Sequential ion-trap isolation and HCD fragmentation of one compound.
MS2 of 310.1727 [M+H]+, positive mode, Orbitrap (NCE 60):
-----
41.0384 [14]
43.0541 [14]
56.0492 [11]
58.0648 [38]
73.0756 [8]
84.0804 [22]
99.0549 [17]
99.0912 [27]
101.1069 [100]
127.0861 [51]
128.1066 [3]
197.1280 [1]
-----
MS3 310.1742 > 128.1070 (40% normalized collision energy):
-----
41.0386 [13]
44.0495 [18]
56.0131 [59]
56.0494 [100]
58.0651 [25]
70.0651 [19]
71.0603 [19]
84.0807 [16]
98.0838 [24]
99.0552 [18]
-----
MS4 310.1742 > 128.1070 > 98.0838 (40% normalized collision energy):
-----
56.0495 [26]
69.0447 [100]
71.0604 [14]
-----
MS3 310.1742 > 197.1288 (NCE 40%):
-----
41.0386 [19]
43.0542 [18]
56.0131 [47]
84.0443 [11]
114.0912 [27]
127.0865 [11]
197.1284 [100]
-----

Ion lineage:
C13H23F3N3O2+ -(C6H9F3N2O)-> C7H14NO+
C13H23F3N3O2+ -(C3H6F3N)-> C10H17N2O2+
{"formula": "C13H22F3N3O2", "smiles": "CC(C)C(=O)N1CCCN(C(=O)NC(C)C(F)(F)F)CC1"}
